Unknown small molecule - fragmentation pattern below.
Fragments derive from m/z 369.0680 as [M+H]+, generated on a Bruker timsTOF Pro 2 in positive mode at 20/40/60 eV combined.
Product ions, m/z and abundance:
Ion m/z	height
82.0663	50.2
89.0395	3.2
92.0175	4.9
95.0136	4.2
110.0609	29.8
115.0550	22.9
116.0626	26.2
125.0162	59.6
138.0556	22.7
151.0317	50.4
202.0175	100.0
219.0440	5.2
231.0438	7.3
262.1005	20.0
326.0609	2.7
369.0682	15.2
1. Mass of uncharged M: 368.0598
2. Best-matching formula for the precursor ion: C16H18ClN2O4S+
3. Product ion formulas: 202.0175 C7H8NO4S+, 151.0317 C9H8Cl+, 110.0609 C6H8NO+
4. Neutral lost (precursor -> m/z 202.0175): C9H10ClN
5. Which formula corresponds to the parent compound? C16H17ClN2O4S
6. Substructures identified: amide; sulfonamide; benzene ring; furan; aryl chloride
7. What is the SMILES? CN(C)S(=O)(=O)c1ccc(C(=O)NC2CC2c2ccc(Cl)cc2)o1
